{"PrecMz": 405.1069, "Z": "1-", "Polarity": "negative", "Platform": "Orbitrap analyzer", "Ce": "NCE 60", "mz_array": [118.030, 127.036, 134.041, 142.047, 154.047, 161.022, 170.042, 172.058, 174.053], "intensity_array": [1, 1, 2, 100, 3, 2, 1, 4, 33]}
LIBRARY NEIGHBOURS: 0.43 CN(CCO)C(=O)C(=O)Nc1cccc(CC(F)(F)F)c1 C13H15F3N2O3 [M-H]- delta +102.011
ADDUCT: [M-H]-
FORMULA: C20H17F3N2O4
PRECURSOR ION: C20H16F3N2O4-
RDBE: 12
CLASS: Benzene and substituted derivatives / Anilides
GROUPS: amide, methoxy, benzene ring, pyridine, trifluoromethyl
NAME: Tasquinimod
SMILES: COc1cccc2c1c(O)c(C(=O)N(C)c1ccc(C(F)(F)F)cc1)c(=O)n2C
